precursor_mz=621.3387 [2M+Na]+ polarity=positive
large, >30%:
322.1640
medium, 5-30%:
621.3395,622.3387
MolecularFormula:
C16H21N5O
What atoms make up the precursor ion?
C32H42N10NaO2+
Major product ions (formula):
322.1640 C16H21N5NaO+
Instrument:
Bruker timsTOF Pro 2
Which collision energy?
20 eV
CCS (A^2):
251.1
